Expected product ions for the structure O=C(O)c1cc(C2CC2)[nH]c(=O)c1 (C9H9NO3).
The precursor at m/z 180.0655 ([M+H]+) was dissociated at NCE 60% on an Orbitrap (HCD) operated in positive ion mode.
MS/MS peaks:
- 134.0597 / 17%
- 124.0389 / 17%
- 117.0569 / 17%
- 116.0491 / 26%
- 107.0487 / 13%
- 106.0647 / 22%
- 95.0488 / 41%
- 94.0409 / 7%
- 91.0538 / 29%
- 89.0382 / 32%
- 80.0491 / 6%
- 79.0538 / 100%
- 78.0335 / 8%
- 77.0382 / 24%
- 69.0331 / 34%
- 68.0491 / 9%
- 65.0383 / 15%
- 53.0383 / 14%
- 41.0384 / 6%
